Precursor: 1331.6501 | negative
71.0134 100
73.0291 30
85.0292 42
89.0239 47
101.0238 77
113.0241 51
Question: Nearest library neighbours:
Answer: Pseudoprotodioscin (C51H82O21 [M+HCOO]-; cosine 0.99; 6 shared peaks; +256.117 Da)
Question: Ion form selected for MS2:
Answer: [M+HCOO]-
Question: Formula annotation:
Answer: C60H102O29
Question: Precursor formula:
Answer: C61H103O31-
Question: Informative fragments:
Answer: 113.0241 = hexuronic-acid or hexose ring fragment
Question: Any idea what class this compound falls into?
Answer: Steroidal glycosides
Question: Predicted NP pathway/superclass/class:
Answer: Terpenoids; Triterpenoids
Question: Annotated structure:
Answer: CC(CCC(OC1OC(COC2OC(CO)C(O)C(O)C2O)C(O)C(O)C1OC1OC(CO)C(O)C(O)C1O)C(C)(C)O)C1CCC2(C)C3CC=C4C(CCC(OC5OC(COC6OC(CO)C(O)C(O)C6O)C(O)C(O)C5O)C4(C)C)C3(C)C(O)CC12C
Question: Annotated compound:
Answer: Mogroside V
Question: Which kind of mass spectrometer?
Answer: Orbitrap ID-X
Question: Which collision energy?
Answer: NCE 60
